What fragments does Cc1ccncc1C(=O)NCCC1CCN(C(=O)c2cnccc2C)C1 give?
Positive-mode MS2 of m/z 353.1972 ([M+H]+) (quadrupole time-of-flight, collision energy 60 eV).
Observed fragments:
high, over 30%: 92.049, 120.045
mid, 5 to 30%: 65.039
low, up to 5%: 98.097
